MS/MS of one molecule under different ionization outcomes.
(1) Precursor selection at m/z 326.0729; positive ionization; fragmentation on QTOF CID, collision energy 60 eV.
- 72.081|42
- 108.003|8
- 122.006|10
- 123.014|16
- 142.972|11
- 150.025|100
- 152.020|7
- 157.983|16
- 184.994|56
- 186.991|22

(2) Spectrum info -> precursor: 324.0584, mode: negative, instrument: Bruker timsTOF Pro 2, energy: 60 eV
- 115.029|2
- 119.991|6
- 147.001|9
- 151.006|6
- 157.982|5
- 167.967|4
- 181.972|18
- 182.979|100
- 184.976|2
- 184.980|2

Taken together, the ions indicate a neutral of 325.0656 from 326.0729 as [M+H]+, 325.0657 from 324.0584 as [M-H]-.
formula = C14H16ClN3O2S
fragments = from the [M-H]- precursor, 182.979 C7H4ClN2S-, 181.972 C7H3ClN2S-, 167.967 C7H3ClNS-
smiles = CC(=O)NC(C(=O)Nc1nc2cc(Cl)ccc2s1)C(C)C
